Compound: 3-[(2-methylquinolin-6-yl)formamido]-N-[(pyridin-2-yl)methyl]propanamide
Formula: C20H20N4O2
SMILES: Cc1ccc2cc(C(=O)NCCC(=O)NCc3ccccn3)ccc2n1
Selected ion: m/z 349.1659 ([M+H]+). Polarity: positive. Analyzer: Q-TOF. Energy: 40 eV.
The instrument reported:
Mz 92.0499 Int 7
Mz 109.0766 Int 7
Mz 115.0551 Int 5
Mz 142.0660 Int 18
Mz 145.0771 Int 3
Mz 163.0874 Int 2
Mz 170.0608 Int 100
Mz 199.0877 Int 9
Collision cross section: 187.0
